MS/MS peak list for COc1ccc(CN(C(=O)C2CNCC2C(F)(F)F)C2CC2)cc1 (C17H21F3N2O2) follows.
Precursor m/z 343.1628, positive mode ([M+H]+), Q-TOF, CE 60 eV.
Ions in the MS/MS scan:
strong (30-100%): 121.0652 [C8H9O+]
medium (5-30%): 77.0389 [C6H5+] 78.0465 [C6H6+] 91.0545 [C7H7+]
weak (0-5%): 106.0417 [C7H6O+]
CCS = 177.4
